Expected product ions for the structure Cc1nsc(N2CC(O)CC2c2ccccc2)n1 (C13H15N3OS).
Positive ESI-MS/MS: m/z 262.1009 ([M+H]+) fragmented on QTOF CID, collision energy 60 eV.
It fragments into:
74.0070[15%], 77.0398[10%], 90.0015[6%], 91.0549[29%], 102.0472[6%], 115.0550[40%], 117.0705[14%], 126.0469[7%], 127.0550[55%], 128.0628[100%], 143.0739[18%], 169.0768[13%]
